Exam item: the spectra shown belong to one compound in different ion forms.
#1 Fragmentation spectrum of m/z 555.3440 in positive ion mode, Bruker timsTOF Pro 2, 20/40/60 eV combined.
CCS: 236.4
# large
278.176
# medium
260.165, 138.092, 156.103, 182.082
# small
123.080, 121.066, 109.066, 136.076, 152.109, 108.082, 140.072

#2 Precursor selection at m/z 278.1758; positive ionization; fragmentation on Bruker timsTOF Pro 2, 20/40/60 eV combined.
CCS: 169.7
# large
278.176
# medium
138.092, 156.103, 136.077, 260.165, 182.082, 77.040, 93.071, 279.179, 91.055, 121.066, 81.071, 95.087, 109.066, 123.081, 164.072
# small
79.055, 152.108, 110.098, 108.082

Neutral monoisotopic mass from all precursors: 277.1684 from 555.3440 as [2M+H]+; 277.1685 from 278.1758 as [M+H]+.
What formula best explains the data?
C16H23NO3
Formula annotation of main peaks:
from the [M+H]+ precursor, 260.165 C16H22NO2+, 182.082 C9H12NO3+, 156.103 C8H14NO2+, 138.092 C8H12NO+, 136.077 C8H10NO+
2D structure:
O=C(O)C1CC12CCN(C(=O)CC1=CCCCC1)CC2
Substance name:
6-[2-(cyclohex-1-en-1-yl)acetyl]-6-azaspiro[2.5]octane-1-carboxylic acid
